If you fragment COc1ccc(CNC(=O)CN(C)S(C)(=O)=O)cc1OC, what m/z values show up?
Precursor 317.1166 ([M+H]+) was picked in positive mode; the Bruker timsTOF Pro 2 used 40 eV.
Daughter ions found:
m/z;intensità;assegnazione
91.0514;0.04;
107.0495;0.09;C7H7O+
107.0516;0.07;
136.0495;0.05;
151.0765;1.00;C9H11O2+
CCS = 174.2
